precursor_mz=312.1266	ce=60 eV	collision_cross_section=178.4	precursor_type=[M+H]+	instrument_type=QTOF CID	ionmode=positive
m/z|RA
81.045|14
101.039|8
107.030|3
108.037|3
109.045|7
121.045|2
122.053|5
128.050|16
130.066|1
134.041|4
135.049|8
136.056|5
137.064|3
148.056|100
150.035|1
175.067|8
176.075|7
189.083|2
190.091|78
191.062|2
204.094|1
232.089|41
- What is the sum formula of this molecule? C16H14FN5O
- Any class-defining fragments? 109.045 = fluorobenzyl
- Proposed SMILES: c1(C(=O)NCc2ccc(-n3ccnc3C)c(F)c2)ncccn1
